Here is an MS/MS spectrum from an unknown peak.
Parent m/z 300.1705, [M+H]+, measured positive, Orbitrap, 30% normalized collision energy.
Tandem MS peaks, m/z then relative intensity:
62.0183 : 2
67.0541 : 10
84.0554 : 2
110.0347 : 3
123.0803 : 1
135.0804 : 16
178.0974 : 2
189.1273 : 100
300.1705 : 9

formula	C17H21N3O2
smiles	COc1cc(C2(C(=O)Nc3cn[nH]c3)CCCC2)ccc1C
